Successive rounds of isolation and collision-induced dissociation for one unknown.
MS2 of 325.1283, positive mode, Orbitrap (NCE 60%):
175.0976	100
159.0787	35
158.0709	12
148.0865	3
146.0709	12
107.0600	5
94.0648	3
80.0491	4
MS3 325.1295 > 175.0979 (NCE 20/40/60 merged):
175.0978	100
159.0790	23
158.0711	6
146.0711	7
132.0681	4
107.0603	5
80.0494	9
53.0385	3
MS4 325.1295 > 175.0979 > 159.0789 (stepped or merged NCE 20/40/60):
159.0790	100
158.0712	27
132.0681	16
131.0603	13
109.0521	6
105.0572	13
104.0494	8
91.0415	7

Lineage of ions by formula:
C17H17N4O3+ -(C8H6O3)-> C9H11N4+ -(H2N)-> C9H9N3+
Q: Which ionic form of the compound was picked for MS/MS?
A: [M+H]+
Q: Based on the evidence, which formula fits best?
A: C17H16N4O3
Q: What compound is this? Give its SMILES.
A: COc1ccc(O)c(C(=O)NCc2ccc(-n3ccnc3)nc2)c1
